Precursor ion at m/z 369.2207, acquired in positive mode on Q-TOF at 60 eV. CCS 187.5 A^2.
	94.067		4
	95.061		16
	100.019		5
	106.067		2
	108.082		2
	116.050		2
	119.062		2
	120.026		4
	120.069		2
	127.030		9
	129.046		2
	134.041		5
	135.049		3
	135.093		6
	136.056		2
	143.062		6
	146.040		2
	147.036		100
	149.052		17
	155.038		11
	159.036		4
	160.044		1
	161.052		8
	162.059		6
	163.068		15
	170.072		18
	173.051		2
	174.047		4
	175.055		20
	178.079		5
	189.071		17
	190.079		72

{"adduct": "[M+H]+", "formula": "C20H25FN6", "groups": "tertiary amine, benzene ring, piperidine, pyrazole, pyrimidine, aryl fluoride", "smiles": "CN(CC1CCCN(C)C1c1cnn(C)c1)c1ncnc2c(F)cccc12"}
